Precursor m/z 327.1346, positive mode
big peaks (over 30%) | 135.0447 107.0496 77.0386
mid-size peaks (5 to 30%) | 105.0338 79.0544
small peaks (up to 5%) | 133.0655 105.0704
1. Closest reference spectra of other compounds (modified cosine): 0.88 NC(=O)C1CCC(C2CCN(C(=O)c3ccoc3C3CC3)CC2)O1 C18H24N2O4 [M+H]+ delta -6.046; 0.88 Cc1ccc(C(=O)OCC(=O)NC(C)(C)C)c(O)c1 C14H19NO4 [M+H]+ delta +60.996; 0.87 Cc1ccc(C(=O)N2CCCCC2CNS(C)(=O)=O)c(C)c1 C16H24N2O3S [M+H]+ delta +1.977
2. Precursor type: [M+H]+
3. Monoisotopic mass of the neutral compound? 326.1267
4. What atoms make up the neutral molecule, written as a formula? C18H18N2O4
5. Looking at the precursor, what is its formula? C18H19N2O4+
6. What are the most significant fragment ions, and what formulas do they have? 135.0447 C8H7O2+, 107.0496 C7H7O+, 77.0386 C6H5+
7. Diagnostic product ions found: 135.0447 = methylenedioxybenzyl or methoxybenzoyl; 107.0496 = hydroxybenzyl; 77.0386 = phenyl
8. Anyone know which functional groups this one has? urea, benzene ring
9. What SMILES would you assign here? O=C(NCc1ccc2c(c1)OCO2)NCC1Cc2ccccc2O1
10. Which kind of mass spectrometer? Bruker timsTOF Pro 2
11. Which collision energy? 60 eV
12. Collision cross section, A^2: 174.2
